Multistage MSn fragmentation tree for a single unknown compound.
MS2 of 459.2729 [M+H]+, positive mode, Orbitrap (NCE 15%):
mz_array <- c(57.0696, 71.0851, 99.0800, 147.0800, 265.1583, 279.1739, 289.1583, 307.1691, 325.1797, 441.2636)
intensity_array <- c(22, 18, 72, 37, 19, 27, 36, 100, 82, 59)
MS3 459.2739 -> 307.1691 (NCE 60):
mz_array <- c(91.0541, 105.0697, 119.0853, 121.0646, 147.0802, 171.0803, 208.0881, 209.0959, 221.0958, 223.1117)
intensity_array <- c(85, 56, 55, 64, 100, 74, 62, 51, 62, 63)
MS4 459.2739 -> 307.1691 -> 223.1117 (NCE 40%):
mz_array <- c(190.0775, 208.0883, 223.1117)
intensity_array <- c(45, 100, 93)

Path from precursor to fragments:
C27H39O6+ -(C6H16O4)-> C21H23O2+ -(C5H8O)-> C16H15O+
- From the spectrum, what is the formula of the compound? C27H38O6
- Compound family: Lipids and lipid-like molecules > Steroids and steroid derivatives > Pregnane steroids
- Top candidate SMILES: CC(C)(C)CC(=O)OCC(=O)C1(O)CCC2C3CCC4=CC(=O)C=CC4(C)C3C(O)CC21C
- Which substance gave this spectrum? prednisolone tebutate
